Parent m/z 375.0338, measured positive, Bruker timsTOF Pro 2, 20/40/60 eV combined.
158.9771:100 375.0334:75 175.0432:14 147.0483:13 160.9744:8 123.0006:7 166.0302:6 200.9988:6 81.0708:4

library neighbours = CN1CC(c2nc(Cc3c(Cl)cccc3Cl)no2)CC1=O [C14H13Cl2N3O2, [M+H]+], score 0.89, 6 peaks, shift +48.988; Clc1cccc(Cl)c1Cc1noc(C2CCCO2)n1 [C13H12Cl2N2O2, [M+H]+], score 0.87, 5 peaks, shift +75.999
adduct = [M+H]+
candidate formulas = C15H16Cl2N2O3S (+1.8 ppm), C15H13Cl2FN2O4 (+7.7 ppm), C22H11FOS2 (+8.0 ppm); 198 CHNOPSFCl formulas within 10 ppm
formula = C15H16Cl2N2O3S
groups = sulfone; benzene ring; aryl chloride
smiles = O=S1(=O)CCCC(Cc2nc(Cc3c(Cl)cccc3Cl)no2)C1
